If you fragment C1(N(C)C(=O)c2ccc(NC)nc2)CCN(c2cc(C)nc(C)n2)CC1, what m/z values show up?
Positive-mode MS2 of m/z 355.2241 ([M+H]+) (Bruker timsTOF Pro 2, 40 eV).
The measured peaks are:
mz,intensity,formula
135.0560,100,C7H7N2O+
136.0875,9,C7H10N3+
221.1762,8,C12H21N4+
190.1339,7,C11H16N3+
80.0499,6,C5H6N+
107.0612,4,C6H7N2+
